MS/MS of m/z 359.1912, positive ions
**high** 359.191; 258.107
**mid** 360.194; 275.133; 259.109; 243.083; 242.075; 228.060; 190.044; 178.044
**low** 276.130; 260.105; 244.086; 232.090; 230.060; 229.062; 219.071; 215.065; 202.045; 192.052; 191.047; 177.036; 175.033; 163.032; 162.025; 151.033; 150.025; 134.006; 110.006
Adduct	[M+H]+
Neutral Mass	358.1827
Formula	C19H26N4OS
Fragments	275.133 C14H19N4S+; 258.107 C14H16N3S+; 242.075 C13H12N3S+; 228.060 C12H10N3S+; 219.071 C10H11N4S+; 190.044 C9H8N3S+; 178.044 C8H8N3S+
Smiles	CC(C)CC(=O)NC1CN(c2cc(-c3cccs3)ncn2)CC1(C)C
Name	N-{4,4-dimethyl-1-[6-(thiophen-2-yl)pyrimidin-4-yl]pyrrolidin-3-yl}-3-methylbutanamide
Instrument	Bruker timsTOF Pro 2
Collision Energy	stepped 20/40/60 eV
Ccs	193.5
